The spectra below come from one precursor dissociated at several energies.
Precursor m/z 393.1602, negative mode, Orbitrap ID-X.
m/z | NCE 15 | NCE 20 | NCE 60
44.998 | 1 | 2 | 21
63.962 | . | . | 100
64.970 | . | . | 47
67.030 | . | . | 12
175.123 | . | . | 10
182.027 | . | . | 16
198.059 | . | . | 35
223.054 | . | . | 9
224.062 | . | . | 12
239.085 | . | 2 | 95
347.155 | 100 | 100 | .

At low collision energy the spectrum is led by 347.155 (C17H23N4O2S-); at high energy, 63.962 (O2S-) takes over.
Question: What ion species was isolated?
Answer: [M+HCOO]-
Question: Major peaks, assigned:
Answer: 347.155 C17H23N4O2S-, 239.085 C11H15N2O2S-, 224.062 C10H12N2O2S-, 198.059 C9H12NO2S-, 182.027 C8H8NO2S-, 67.030 C3H3N2-, 64.970 HO2S-, 63.962 O2S-
Question: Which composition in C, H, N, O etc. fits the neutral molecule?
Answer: C17H24N4O2S
Question: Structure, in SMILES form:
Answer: Cc1ccc(S(=O)(=O)NC2CC(Cn3cccn3)C2)cc1N(C)C
